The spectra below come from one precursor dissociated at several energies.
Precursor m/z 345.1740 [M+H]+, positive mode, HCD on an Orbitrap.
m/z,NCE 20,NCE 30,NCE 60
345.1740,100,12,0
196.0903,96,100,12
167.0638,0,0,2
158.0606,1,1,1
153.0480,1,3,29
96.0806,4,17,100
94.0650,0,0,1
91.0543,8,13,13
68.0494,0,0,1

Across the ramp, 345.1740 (C18H25N4OS+) is the base peak at the low end and 96.0806 (C6H10N+) at the high end.
- For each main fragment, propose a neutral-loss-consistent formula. 196.0903 C9H14N3S+, 153.0480 C7H9N2S+, 96.0806 C6H10N+, 91.0543 C7H7+
- Neutral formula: C18H24N4OS
- SMILES: Cc1nnc(C2CCN(CC(=O)Nc3ccc(C)c(C)c3)CC2)s1
